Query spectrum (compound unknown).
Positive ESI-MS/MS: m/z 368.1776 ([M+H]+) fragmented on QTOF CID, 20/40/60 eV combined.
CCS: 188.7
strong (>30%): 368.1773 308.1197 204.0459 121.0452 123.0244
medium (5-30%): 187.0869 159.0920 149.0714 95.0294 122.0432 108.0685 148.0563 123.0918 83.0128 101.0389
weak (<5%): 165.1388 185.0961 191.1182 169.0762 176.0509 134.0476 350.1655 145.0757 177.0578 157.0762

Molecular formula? C21H22FN3O2. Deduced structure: CC(C)N(C)c1ccccc1NC(=O)Cc1coc(-c2ccc(F)cc2)n1. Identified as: 2-[2-(4-fluorophenyl)-1,3-oxazol-4-yl]-N-{2-[methyl(propan-2-yl)amino]phenyl}acetamide.
